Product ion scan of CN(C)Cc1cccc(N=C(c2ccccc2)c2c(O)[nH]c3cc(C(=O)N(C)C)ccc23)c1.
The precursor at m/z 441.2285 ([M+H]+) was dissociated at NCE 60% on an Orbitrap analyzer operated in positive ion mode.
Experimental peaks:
324.1259 (3) [C22H16N2O+]
323.1196 (5) [C22H15N2O+]
295.1244 (4) [C21H15N2+]
247.0874 (2) [C16H11N2O+]
194.0972 (2) [C14H12N+]
72.0442 (100) [C3H6NO+]
